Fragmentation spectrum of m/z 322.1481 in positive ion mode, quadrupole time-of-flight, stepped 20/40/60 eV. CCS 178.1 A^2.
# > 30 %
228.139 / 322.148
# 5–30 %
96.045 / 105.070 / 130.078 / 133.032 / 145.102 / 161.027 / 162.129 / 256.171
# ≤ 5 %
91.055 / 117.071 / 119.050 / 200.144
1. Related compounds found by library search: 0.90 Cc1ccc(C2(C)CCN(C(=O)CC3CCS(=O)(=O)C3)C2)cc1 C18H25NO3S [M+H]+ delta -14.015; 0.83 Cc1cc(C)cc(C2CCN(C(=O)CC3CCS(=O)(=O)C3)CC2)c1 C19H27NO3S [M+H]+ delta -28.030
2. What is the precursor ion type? [M+H]+
3. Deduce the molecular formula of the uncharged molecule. C17H23NO3S
4. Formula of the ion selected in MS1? C17H24NO3S+
5. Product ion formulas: 256.171 C17H22NO+; 228.139 C15H18NO+; 162.129 C11H16N+; 161.027 C6H9O3S+; 145.102 C11H13+; 133.032 C5H9O2S+; 105.070 C8H9+; 96.045 C5H6NO+
6. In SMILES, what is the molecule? Cc1ccccc1C1CCN(C(=O)CC2CCS(=O)(=O)C2)C1
